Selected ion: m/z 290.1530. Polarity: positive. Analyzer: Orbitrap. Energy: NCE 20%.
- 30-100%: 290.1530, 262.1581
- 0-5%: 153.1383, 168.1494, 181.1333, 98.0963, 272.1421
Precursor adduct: [M+H]+. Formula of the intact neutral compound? C12H23N3O3S. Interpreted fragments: 262.1581 C11H24N3O2S+; 181.1333 C10H17N2O+; 168.1494 C9H18N3+; 153.1383 C9H17N2+. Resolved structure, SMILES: CCS(=O)(=O)NCCN1CC(=O)NC2CCCCC21.
